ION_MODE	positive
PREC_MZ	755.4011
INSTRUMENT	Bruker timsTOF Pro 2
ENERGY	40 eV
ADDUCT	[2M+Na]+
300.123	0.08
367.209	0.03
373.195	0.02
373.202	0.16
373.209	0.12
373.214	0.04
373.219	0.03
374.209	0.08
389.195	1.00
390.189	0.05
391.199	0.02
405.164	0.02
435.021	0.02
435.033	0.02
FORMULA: C21H26N4O2
PRECURSOR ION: C42H52N8NaO4+
GROUPS: amide; benzene ring; piperidine; pyrazole
SMILES: CC(=O)Nc1c[nH]nc1C1CCCN(C(=O)C2(C)CCc3ccccc32)C1
NAME: N-{3-[1-(1-methyl-2,3-dihydro-1H-indene-1-carbonyl)piperidin-3-yl]-1H-pyrazol-4-yl}acetamide
